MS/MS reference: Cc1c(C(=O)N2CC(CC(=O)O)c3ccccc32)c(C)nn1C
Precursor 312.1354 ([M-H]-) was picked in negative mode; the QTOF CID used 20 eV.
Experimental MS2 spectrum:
116.051 7
130.066 4
151.087 3
239.119 3
250.136 3
252.115 7
268.146 100
312.136 89
CCS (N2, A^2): 178.0
